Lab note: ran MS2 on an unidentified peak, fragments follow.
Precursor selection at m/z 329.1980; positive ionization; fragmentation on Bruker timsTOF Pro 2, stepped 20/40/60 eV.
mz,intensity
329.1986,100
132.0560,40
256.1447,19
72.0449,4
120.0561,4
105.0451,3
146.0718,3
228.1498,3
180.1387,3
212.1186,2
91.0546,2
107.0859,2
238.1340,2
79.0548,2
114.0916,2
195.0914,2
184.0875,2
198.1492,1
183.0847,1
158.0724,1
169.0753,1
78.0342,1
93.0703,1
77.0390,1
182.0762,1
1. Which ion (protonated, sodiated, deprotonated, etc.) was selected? [M+H]+
2. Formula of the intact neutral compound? C18H24N4O2
3. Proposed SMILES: N(C)(C)C(=O)C1CCC(C2CCN(c3ccncc3C#N)CC2)O1
